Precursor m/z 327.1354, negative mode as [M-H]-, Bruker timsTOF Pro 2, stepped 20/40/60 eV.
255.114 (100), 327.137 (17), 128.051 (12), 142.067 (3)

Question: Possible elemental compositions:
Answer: C18H20N2O4 (+1.1 ppm), C13H23F3N2O2S (-1.7 ppm), C14H26ClFO5 (-7.9 ppm); 52 CHNOPSFCl formulas within 10 ppm
Question: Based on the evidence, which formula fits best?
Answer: C18H20N2O4
Question: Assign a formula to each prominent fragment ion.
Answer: 255.114 C15H15N2O2-, 128.051 C9H6N-
Question: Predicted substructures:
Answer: carboxylic acid; amide; benzene ring; pyridine
Question: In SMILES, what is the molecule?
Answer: O=C(O)CCN(CC1CCCO1)C(=O)c1nccc2ccccc12
Question: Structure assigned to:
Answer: 3-[1-(isoquinolin-1-yl)-N-[(oxolan-2-yl)methyl]formamido]propanoic acid
